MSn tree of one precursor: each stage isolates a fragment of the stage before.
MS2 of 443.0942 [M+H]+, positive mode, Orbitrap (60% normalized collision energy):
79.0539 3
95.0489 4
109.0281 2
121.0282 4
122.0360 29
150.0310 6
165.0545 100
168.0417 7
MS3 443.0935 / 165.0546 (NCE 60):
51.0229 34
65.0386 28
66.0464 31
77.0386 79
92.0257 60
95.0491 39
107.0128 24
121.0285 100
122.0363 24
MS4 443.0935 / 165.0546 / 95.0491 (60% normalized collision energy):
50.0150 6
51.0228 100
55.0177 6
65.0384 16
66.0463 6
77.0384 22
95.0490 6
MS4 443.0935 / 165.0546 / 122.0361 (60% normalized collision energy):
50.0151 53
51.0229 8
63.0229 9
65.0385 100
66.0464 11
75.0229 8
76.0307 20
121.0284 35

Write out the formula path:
C21H20ClN4O3S+, minus C12H11ClN4S gives C9H9O3+, minus C3H2O2 gives C6H7O+
C21H20ClN4O3S+, minus C12H11ClN4S gives C9H9O3+, minus C2H3O gives C7H6O2+
- Give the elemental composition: C21H19ClN4O3S
- Proposed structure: COc1cccc(C(=O)N(CCn2cccn2)c2nc3c(Cl)cccc3s2)c1OC
